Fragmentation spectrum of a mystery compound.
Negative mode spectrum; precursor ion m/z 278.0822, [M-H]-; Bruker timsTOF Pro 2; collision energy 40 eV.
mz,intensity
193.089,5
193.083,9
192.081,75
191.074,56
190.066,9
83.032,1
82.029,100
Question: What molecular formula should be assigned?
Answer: C17H13NO3
Question: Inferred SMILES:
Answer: c1ccc(-c2ccc(-c3noc(C)c3C(=O)O)cc2)cc1
